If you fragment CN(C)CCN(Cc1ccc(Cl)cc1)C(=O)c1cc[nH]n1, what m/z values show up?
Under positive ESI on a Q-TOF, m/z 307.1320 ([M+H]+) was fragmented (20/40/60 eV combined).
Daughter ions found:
Peak	MZ	Relative
1	307.1332	0.072
2	262.0749	0.892
3	125.0163	1.000
4	99.0006	0.038
5	89.0395	0.062
CCS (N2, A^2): 172.2
